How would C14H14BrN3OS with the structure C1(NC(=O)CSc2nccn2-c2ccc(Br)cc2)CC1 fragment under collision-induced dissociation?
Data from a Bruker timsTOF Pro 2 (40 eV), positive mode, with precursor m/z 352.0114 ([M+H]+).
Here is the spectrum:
|| m/z || intensity || label ||
|| 130.0654 || 10 ||  ||
|| 174.0248 || 17 || C9H6N2S+ ||
|| 187.0335 || 5 || C10H7N2S+ ||
|| 188.0407 || 100 || C10H8N2S+ ||
|| 207.9756 || 10 ||  ||
|| 266.9587 || 12 || C10H8BrN2S+ ||
|| 294.9534 || 12 || C11H8BrN2OS+ ||
